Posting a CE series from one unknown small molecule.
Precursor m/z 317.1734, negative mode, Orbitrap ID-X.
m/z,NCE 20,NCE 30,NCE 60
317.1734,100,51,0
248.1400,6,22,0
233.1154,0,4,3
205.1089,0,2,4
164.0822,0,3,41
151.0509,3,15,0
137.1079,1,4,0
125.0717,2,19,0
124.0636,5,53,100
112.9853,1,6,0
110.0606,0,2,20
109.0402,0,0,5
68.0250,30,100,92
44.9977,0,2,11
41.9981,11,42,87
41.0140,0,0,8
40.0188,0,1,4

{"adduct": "[M-H]-", "fragments": "248.1400 C13H18N3O2-; 164.0822 C8H10N3O-; 151.0509 C7H7N2O2-; 125.0717 C6H9N2O-; 110.0606 C6H8NO-; 68.0250 C2H2N3-; 41.9981 CNO-", "formula": "C15H22N6O2", "smiles": "CC(C)c1cc(NC(=O)N2CCC(Cn3ccnn3)CC2)no1"}
